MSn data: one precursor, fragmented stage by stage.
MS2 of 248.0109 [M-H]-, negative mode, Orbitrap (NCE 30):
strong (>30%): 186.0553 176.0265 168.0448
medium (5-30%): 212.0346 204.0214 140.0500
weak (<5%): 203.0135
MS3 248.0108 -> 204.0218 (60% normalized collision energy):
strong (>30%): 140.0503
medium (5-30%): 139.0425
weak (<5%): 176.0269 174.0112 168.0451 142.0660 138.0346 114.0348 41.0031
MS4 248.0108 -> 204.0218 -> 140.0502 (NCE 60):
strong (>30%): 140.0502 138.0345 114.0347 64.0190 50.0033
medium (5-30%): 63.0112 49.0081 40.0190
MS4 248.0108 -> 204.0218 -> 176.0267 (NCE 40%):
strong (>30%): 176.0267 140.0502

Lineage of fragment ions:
C12H7ClNO3- -(CO2)-> C11H7ClNO- -(CHClO)-> C10H6N-
C12H7ClNO3- -(CO2)-> C11H7ClNO- -(CO)-> C10H7ClN-
Proposed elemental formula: C12H8ClNO3. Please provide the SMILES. O=C(O)c1ccc(=O)n(-c2cccc(Cl)c2)c1.
